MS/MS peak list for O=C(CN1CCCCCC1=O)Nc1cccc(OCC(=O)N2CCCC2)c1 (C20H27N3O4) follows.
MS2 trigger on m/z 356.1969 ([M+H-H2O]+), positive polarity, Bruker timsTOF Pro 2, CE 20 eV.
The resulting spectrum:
strong (>30%): 227.082 272.140 314.151
medium (5-30%): 269.129 315.158 356.198
weak (<5%): 132.045 314.182
Ion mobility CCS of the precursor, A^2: 183.5
